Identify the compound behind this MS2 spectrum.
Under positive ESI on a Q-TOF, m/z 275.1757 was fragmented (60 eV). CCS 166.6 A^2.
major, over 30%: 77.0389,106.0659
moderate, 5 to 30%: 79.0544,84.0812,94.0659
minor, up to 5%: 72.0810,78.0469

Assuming [M+H]+, subtracting the adduct gives 275.1757 - 1.0073 = 274.1684 Da for the neutral.
9 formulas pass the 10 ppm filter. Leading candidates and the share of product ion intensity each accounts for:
C16H22N2O2 +1.1 ppm, 100%
C9H22N8S -1.4 ppm, 100%
C13H23FN2O3 -3.1 ppm, 81%
C9H19FN8O +6.7 ppm, 100%
C14H21F3N2 +10.0 ppm, 100%
The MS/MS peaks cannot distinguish C16H22N2O2 from C9H22N8S. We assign C16H22N2O2 (+1.1 ppm error, RDBE 7).
Proposed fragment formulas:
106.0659 C7H8N+, loss of C9H15NO2
94.0659 C6H8N+, loss of C10H15NO2
84.0812 C5H10N+, loss of C11H13NO2
79.0544 C6H7+, loss of C10H16N2O2
77.0389 C6H5+, loss of C10H18N2O2; phenyl
Output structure O=C(CN(CC1CCOC1)C1CC1)Nc1ccccc1, formula C16H22N2O2.
